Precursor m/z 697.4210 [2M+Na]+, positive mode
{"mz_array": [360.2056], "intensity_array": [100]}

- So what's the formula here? C21H27N3O
- Assigned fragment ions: 360.2056 C21H27N3NaO+
- Instrument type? Bruker timsTOF Pro 2
- Which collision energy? 60 eV
- CCS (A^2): 260.7
